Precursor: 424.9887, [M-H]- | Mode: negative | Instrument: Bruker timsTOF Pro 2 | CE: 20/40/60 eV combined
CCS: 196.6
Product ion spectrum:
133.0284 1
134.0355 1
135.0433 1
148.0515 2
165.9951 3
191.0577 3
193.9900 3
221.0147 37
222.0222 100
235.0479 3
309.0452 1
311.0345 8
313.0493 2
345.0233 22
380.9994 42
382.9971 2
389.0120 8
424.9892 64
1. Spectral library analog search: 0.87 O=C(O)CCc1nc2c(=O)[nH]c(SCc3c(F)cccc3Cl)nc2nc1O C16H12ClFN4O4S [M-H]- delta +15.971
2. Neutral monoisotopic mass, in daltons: 425.9956
3. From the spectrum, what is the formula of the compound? C16H12Cl2N4O4S
4. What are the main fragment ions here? 389.0120 C16H10ClN4O4S-, 380.9994 C15H11Cl2N4O2S-, 345.0233 C15H10ClN4O2S-, 235.0479 C9H7N4O4-, 191.0577 C8H7N4O2-
5. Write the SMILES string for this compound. C(CC(=O)O)c1nc2c(=O)[nH]c(SCc3c(Cl)cccc3Cl)nc2nc1O
